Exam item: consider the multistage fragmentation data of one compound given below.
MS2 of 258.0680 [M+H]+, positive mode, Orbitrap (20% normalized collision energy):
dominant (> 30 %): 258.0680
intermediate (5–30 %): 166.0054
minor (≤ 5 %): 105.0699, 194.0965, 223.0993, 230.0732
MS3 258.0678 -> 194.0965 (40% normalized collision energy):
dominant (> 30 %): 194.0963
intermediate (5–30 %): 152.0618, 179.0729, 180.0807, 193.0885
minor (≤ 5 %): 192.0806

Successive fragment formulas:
C15H13ClNO+ -(CHClO)-> C14H12N+
Formula	C15H12ClNO
Smiles	Cc1ccc(C2=Nc3ccc(Cl)cc3OC2)cc1
